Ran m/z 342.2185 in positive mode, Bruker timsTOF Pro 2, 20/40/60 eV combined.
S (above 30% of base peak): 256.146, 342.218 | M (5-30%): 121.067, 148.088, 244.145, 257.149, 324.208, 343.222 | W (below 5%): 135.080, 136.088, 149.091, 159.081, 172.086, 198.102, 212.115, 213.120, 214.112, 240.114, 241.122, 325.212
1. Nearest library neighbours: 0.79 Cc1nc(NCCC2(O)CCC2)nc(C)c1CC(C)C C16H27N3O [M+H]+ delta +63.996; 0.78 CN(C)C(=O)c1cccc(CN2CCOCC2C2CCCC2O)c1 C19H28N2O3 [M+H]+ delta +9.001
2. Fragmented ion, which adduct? [M+H]+
3. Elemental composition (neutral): C20H27N3O2
4. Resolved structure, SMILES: COc1ccc(Cc2c(C)nc(NCCC3(O)CCC3)nc2C)cc1
